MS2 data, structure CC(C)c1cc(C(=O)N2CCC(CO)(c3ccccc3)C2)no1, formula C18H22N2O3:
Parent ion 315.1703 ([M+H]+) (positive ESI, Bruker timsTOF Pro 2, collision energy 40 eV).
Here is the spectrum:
dominant (> 30 %): [91.0545, 128.0623, 138.0554]
intermediate (5–30 %): [115.0543, 127.0545, 131.0857, 143.0855, 158.0970, 159.1045]
minor (≤ 5 %): [117.0699, 130.0661, 141.0701]
